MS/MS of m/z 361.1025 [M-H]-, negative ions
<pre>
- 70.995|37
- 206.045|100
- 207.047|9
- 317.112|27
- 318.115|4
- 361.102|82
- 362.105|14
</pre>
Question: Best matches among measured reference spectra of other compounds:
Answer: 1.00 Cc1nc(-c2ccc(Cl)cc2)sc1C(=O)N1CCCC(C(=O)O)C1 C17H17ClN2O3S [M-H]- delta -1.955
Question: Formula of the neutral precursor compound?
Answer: C18H19FN2O3S
Question: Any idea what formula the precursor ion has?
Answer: C18H18FN2O3S-
Question: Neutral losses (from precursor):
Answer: CO2 (carbon dioxide) to 317.112
Question: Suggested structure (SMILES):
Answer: Cc1nc(Cc2ccc(F)cc2)sc1C(=O)N1CCCC(C(=O)O)C1
Question: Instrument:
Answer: Bruker timsTOF Pro 2
Question: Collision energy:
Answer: stepped 20/40/60 eV
Question: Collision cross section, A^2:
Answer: 195.3
